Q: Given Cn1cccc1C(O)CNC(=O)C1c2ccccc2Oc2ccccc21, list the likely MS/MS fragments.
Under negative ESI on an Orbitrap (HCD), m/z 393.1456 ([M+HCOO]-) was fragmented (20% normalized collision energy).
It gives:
mz, Relative [%], label
41.9981, 2, CNO-
44.9977, 68, 
165.0660, 100, C8H9N2O2-
181.0651, 40, C13H9O-
347.1393, 8, C21H19N2O3-
